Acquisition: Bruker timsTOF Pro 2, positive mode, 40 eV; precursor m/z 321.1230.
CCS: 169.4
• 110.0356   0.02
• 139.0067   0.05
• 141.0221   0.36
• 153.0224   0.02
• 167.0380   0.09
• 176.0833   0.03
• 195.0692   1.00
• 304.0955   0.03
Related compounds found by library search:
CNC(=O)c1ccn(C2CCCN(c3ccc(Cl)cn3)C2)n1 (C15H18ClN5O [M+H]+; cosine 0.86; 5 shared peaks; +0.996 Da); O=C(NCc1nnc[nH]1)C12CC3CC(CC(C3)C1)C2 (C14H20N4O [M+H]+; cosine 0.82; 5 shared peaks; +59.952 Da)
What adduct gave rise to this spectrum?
[M+H]+
Formula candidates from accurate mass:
C10H18FN6O3P (-1.5 ppm), C14H17ClN6O (+1.5 ppm), C12H21FN4OS2 (+5.1 ppm), C18H21ClO3 (-6.9 ppm), C17H13FN6 (-8.9 ppm); 60 CHNOPSFCl formulas within 10 ppm
What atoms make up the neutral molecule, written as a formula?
C14H17ClN6O
How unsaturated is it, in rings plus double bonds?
9
Which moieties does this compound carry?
amide; pyridine; piperidine; imidazole; aryl chloride
Molecular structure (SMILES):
NC(=O)c1ncn(C2CCN(c3ccncc3Cl)CC2)c1N
